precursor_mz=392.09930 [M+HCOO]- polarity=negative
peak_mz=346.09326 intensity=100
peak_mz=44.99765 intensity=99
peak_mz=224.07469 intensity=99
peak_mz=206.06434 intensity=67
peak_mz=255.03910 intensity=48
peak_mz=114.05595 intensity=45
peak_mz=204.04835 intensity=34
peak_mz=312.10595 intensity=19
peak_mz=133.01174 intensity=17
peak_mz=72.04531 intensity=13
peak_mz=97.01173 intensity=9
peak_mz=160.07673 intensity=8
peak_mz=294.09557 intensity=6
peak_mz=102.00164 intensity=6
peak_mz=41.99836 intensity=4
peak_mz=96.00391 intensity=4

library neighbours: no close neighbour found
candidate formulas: C18H21NO2S2 (-0.8 ppm), C10H23ClFN5OS2 (-1.6 ppm), C17H21Cl2F2N (-2.3 ppm); 41 CHNOPSFCl formulas within 5 ppm
formula: C18H21NO2S2
precursor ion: C19H22NO4S2-
fragments: 346.09326 C18H20NO2S2-, 255.03910 C11H13NO2S2-, 224.07469 C11H14NO2S-, 206.06434 C11H12NOS-, 204.04835 C11H10NOS-, 133.01174 C8H5S-, 114.05595 C5H8NO2-, 72.04531 C3H6NO-
neutral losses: CH2O2 (formic acid from the adduct) to 346.09326
diagnostic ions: 41.99836 = cyanate
groups: amide, alcohol, thioether, benzene ring, thiophene
smiles: O=C(CSCc1ccccc1)NCC1(O)CCCc2sccc21
instrument: Orbitrap ID-X, MSn scans merged into one pseudo-MS2
collision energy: NCE 15/20/40/60 merged
